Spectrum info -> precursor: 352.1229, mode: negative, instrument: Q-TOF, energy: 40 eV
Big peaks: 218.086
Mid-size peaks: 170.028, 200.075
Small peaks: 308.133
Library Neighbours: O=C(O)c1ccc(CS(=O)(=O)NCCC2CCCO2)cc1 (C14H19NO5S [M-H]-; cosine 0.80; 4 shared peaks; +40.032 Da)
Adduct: [M-H]-
Candidate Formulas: C16H21FN3O3P (-0.8 ppm), C17H23NO5S (+1.4 ppm), C15H17F6N3 (-7.1 ppm), C10H15F4N9O (-9.6 ppm); 67 CHNOPSFCl formulas within 10 ppm
Formula: C17H23NO5S
Fragments: 218.086 C9H16NO3S-; 200.075 C9H14NO2S-; 170.028 C7H8NO2S-
Rdbe: 7
Smiles: C1CCC2(C1)CCC(CNS(=O)(=O)Cc1cccc(C(=O)O)c1)O2
